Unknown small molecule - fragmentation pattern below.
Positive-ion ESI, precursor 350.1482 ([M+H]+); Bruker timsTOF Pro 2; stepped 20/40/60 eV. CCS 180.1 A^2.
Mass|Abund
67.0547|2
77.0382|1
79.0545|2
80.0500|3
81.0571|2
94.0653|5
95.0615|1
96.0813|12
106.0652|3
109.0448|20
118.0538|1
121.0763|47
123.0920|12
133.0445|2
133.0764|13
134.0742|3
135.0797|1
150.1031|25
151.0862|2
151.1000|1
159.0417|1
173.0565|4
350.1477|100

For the [M+H]+ case the neutral comes to 350.1482 - 1.0073 = 349.1409 Da.
Taking C18H18F3N3O from the 61 candidates at 10 ppm (+2.1 ppm error, RDBE 10).
Main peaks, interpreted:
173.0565 C9H8F3+, loss of C9H11N3O
150.1031 C8H12N3+, loss of C10H7F3O
133.0764 C8H9N2+, loss of C10H10F3NO
123.0920 C7H11N2+, loss of C11H8F3NO
121.0763 C7H9N2+, loss of C11H10F3NO
96.0813 C6H10N+, loss of C12H9F3N2O
94.0653 C6H8N+, loss of C12H11F3N2O
80.0500 C5H6N+, loss of C13H13F3N2O
Substructure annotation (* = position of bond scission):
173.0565 *CC(c1ccccc1)C(F)(F)F
150.1031 *N1Cc2cncnc2C(C)C1
133.0764 *Cc1cncnc1C(C)C*
The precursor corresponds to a C18H18F3N3O species with structure CC1CN(C(=O)CC(c2ccccc2)C(F)(F)F)Cc2cncnc21.
